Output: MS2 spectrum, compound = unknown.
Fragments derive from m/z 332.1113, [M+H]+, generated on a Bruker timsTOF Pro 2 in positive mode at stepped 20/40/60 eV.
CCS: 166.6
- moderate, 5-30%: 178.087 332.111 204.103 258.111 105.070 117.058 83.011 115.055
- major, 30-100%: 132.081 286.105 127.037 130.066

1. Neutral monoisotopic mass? 331.1031
2. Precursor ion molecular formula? C15H17F3NO4+
3. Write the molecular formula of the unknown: C15H16F3NO4
4. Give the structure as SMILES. CC(OCC(F)(F)F)C(=O)N1Cc2ccccc2CC1C(=O)O
